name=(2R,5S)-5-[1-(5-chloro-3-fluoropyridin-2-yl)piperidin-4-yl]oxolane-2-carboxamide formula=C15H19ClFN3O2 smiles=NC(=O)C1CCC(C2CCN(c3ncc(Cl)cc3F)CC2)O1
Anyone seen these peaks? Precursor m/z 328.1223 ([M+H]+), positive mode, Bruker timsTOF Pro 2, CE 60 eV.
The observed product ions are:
S, above 30% of base peak:
129.986 [C5H2ClFN+],159.012 [C6H5ClFN2+]
M, 5-30%:
111.996,139.007,156.997 [C6H3ClFN2+],173.029 [C7H7ClFN2+]
W, below 5%:
91.055,96.025 [C5H3FN+],109.980,123.036 [C6H4FN2+],132.002 [C5H4ClFN+],185.028 [C8H7ClFN2+]
CCS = 166.8
